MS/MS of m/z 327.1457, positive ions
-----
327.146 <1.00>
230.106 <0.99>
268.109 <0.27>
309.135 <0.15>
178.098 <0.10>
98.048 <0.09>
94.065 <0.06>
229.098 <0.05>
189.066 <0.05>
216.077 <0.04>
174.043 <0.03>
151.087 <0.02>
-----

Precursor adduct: [M+H]+. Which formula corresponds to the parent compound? C17H18N4O3. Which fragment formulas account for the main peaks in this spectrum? 309.135 C17H17N4O2+; 268.109 C15H14N3O2+; 230.106 C13H14N2O2+; 178.098 C9H12N3O+; 98.048 C4H6N2O+. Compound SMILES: Cc1nnc(COc2ccc(NC(=O)C3(C#N)CCCC3)cc2)o1. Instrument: Bruker timsTOF Pro 2. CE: 20 eV. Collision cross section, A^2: 174.5.
